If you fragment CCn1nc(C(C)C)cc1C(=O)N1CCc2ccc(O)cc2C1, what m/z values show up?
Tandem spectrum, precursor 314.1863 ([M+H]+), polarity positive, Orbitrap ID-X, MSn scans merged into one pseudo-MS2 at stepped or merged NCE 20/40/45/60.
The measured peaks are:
30-100%: 137.071 [C7H9N2O+] 155.081 314.186 [C18H24N3O2+]
5-30%: 94.052 [C5H6N2+] 105.070 [C8H9+] 133.065 [C9H9O+] 140.058 150.091 [C9H12NO+] 158.060 [C10H8NO+] 176.071 [C10H10NO2+] 183.113 286.155 [C16H20N3O2+]
0-5%: 67.042 [C4H5N+] 121.065 [C8H9O+] 130.065 [C9H8N+] 165.102 [C9H13N2O+]
